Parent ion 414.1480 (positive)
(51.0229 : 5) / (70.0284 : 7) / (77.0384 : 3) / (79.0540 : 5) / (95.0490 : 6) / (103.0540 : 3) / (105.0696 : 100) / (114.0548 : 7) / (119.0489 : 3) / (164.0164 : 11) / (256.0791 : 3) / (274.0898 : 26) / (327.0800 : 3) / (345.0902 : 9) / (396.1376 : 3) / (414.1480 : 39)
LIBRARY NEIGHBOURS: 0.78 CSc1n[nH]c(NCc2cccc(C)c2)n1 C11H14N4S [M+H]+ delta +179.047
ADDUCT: [M+H]+
CANDIDATE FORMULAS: C21H23N3O4S (-0.5 ppm), C15H22F3N3O7 (-0.6 ppm), C17H26ClF2NO6 (-2.3 ppm), C22H24FN3S2 (+2.8 ppm); 86 CHNOPSFCl formulas within 5 ppm
FORMULA: C21H23N3O4S
GROUPS: amide; sulfone; aniline nitrogen; benzene ring; morpholine
SMILES: Cc1cccc(CN2N=C(C(=O)N3CCOCC3)S(=O)(=O)c3ccc(C)cc32)c1
INSTRUMENT: Orbitrap ID-X, MSn scans merged into one pseudo-MS2
COLLISION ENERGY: NCE 20/30/40/60 merged
